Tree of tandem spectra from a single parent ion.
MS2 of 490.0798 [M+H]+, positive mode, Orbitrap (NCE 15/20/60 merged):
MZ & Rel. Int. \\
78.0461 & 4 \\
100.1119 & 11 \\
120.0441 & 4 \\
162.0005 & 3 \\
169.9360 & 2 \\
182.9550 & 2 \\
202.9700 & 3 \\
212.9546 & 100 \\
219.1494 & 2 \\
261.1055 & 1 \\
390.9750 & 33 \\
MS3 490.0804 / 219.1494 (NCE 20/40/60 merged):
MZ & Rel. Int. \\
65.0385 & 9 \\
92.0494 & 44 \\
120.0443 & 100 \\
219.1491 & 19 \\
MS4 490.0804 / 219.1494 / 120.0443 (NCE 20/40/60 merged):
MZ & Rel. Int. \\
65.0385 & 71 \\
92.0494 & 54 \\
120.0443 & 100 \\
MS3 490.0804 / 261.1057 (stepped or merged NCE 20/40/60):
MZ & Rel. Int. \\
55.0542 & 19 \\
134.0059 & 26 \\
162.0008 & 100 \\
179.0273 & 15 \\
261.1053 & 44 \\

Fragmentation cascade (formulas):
C22H25BrN3O3S+, minus C9H6BrNO2S gives C13H19N2O+, minus C6H13N gives C7H6NO+
C22H25BrN3O3S+, minus C8H8BrNO2 gives C14H17N2OS+
Which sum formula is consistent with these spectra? C22H24BrN3O3S. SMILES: COc1ccc(C(=O)NC(=S)Nc2ccccc2C(=O)NC2CCCCC2)cc1Br. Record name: 3-bromo-N-[[2-(cyclohexylcarbamoyl)phenyl]carbamothioyl]-4-methoxybenzamide.
